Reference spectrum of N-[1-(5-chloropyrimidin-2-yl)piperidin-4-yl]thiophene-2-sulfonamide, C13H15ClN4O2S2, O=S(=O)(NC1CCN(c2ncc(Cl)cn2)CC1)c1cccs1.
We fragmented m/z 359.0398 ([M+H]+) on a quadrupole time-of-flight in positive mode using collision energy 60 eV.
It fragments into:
85.9799 / 4
107.0487 / 6
112.9908 / 39
115.0065 / 15
130.0175 / 8
131.0020 / 3
133.0640 / 3
140.0020 / 15
141.0222 / 5
142.0175 / 100
154.0173 / 9
167.0250 / 3
168.0334 / 79
180.0332 / 8
194.0485 / 7
196.0643 / 5
Ion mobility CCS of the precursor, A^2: 171.4
